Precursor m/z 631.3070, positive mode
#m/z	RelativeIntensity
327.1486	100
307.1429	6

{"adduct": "[2M+Na]+", "formula": "C17H21FN2O2", "rdbe": "8", "instrument": "Bruker timsTOF Pro 2", "collision_energy": "40 eV", "ccs": "232.7"}
